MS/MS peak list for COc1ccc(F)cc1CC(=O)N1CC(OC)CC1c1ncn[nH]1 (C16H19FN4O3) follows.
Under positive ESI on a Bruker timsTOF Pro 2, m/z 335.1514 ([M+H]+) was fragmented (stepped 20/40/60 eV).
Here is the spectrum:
strong (>30%): 109.0454 [C7H6F+] 169.1093
medium (5-30%): 68.0505 [C4H6N+] 70.0410 [C2H4N3+] 100.0763 [C5H10NO+] 120.0563 137.0829 139.0561 [C8H8FO+] 335.1521 [C16H20FN4O3+]
weak (<5%): 83.0300 [C5H4F+] 96.0561 [C4H6N3+] 111.0610 [C7H8F+]
CCS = 173.0
